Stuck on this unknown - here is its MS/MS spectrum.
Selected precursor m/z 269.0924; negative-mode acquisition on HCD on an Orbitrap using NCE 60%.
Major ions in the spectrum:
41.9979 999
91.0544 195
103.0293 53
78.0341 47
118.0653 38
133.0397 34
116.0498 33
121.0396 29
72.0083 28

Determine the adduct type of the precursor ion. [M-H]-. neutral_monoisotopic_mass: 270.1004. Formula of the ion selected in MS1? C15H13N2O3-. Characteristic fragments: 41.9979 = cyanate. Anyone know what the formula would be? C15H14N2O3. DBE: 10. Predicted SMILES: O=C(NC(Cc1ccccc1)C(=O)O)c1cccnc1.
